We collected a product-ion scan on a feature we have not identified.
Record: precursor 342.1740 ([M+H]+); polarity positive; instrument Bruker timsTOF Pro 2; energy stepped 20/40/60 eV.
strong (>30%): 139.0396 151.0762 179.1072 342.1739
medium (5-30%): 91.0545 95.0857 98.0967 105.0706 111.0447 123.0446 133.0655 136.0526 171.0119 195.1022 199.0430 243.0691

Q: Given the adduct [M+H]+, what is the neutral mass? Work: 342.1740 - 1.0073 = 341.1667 Da.
Searched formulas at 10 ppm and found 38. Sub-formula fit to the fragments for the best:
C15H21F2N5O2 +1.1 ppm, 91%
C17H27NO4S +1.9 ppm, 100%
C14H23N5O5 -9.4 ppm, 83%
C13H23N7O2S +9.8 ppm, 91%
Consensus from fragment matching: C17H27NO4S (+1.9 ppm error, RDBE 5).
Candidate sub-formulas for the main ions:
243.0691 C11H15O4S+, loss of C6H13N
199.0430 C9H11O3S+, loss of C8H17NO
179.1072 C11H15O2+, loss of C6H13NO2S
151.0762 C9H11O2+, loss of C8H17NO2S
133.0655 C9H9O+, loss of C8H19NO3S
105.0706 C8H9+, loss of C9H19NO4S
98.0967 C6H12N+, loss of C11H16O4S
Final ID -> CCOc1cc(S(=O)(=O)N2CCC(C)CC2)c(OCC)cc1C | C17H27NO4S
